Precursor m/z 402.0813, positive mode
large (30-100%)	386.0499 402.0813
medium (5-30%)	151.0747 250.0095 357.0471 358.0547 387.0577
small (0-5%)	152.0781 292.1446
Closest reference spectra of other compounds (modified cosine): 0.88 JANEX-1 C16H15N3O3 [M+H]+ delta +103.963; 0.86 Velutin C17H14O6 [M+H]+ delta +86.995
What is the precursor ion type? [M+H]+
MolecularFormula: C19H20BrN3O2
Present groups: methoxy; aniline nitrogen; benzene ring; pyridine; aryl bromide
Structure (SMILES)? O(C)c1cc(Nc2cc(C)nc3c(C)cc(Br)c(N)c23)ccc1OC
Instrument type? Orbitrap ID-X
CE: 45% (normalized)
